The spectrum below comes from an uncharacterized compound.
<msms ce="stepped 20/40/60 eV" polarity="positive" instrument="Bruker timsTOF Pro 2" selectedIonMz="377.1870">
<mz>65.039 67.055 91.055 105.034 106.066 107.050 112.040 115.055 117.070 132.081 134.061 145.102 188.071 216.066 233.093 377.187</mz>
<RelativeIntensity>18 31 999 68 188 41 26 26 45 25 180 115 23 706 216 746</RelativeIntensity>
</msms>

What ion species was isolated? [M+H]+
Which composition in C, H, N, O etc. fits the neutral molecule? C23H24N2O3
Proposed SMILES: O=C(NCC1(c2ccccc2)CCC1)c1ccc(CN2C(=O)CCC2=O)cc1
State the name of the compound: 4-[(2,5-dioxopyrrolidin-1-yl)methyl]-N-[(1-phenylcyclobutyl)methyl]benzamide
